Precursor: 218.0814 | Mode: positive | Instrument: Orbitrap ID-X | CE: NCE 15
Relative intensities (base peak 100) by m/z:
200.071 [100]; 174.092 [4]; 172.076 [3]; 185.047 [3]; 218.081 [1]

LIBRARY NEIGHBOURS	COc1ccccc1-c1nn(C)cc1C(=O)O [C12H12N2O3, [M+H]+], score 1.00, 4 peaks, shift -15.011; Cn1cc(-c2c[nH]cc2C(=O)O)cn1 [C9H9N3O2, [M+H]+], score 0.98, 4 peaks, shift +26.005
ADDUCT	[M+H]+
CANDIDATE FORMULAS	C12H11NO3 (+1.1 ppm), C10H13F2NS (+2.1 ppm), C9H12FNO4 (-4.2 ppm); 4 CHNOPSFCl formulas within 5 ppm
FORMULA	C12H11NO3
SMILES	COc1ccccc1-c1c[nH]cc1C(=O)O
